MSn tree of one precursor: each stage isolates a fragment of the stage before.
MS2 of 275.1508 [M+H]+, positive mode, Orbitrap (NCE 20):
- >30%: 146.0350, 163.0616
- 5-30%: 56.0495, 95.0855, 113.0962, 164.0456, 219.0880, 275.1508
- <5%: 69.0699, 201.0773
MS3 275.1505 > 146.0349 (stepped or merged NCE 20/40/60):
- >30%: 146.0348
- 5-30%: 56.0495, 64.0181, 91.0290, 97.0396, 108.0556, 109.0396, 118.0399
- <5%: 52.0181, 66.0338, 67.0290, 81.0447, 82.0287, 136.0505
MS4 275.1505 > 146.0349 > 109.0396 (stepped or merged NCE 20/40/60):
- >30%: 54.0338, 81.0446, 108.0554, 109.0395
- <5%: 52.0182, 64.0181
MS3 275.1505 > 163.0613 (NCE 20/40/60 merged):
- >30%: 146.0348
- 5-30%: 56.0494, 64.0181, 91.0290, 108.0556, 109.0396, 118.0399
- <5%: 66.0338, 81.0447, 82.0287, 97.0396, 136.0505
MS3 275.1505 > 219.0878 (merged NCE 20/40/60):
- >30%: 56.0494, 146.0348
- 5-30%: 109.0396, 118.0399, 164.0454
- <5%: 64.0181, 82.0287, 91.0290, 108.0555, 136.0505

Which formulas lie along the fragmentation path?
C14H19N4O2+ -(C7H15NO)-> C7H4N3O+
C14H19N4O2+ -(C7H12O)-> C7H7N4O+
C14H19N4O2+ -(C4H8)-> C10H11N4O2+
1. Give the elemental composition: C14H18N4O2
2. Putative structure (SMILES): CC1(C)CC(NC(=O)c2cnn3cccnc23)CCO1
